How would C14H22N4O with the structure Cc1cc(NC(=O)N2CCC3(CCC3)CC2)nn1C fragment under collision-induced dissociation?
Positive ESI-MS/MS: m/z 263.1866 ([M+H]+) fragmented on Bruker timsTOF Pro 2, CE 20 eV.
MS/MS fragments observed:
strong (>30%): 126.129 138.067 263.187
weak (<5%): 152.108
Ion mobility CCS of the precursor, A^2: 166.6
